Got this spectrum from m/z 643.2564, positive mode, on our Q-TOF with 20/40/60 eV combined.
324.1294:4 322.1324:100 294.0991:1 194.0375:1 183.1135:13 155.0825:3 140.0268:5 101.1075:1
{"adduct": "[2M+H]+", "formula": "C16H20ClN3O2", "fragments": "322.1324 C16H21ClN3O2+, 183.1135 C9H15N2O2+, 140.0268 C7H7ClN+", "rdbe": "8", "smiles": "CN(C(=O)C1CC(=O)N(c2ccccc2Cl)C1)C1CCNC1", "name": "1-(2-chlorophenyl)-N-methyl-5-oxo-N-(pyrrolidin-3-yl)pyrrolidine-3-carboxamide"}
